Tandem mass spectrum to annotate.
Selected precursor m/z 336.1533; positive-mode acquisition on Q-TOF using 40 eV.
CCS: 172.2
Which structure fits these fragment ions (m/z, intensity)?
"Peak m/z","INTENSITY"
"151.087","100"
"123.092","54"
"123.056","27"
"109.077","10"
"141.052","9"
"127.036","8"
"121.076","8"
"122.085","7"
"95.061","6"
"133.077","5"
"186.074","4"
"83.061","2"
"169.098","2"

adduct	[M+H]+
neutral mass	335.1445
precursor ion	C17H20F2N3O2+
fragments	186.074 C9H10F2NO+; 141.052 C8H7F2+; 127.036 C7H5F2+; 123.092 C7H11N2+; 123.056 C6H7N2O+; 121.076 C7H9N2+; 95.061 C5H7N2+
formula	C17H19F2N3O2
rdbe	9
groups	amide, benzene ring, imidazole, aryl fluoride
smiles	Cc1c[nH]c(C2(NC(=O)CCc3ccc(F)cc3F)CCOC2)n1
